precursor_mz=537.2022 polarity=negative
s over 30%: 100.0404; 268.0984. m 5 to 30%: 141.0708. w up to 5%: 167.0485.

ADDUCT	[2M-H]-
NEUTRAL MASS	269.1052
FORMULA	C16H15NO3
SMILES	O=C(O)C1CN(C(=O)Cc2cccc3ccccc23)C1
INSTRUMENT	Bruker timsTOF Pro 2
COLLISION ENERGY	20/40/60 eV combined
CCS	224.3
